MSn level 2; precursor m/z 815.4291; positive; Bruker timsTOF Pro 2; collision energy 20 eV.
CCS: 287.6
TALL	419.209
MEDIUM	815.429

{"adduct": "[2M+Na]+", "neutral_mass": "396.2195", "formula": "C19H32N4O3S", "precursor_ion": "C38H64N8NaO6S2+"}
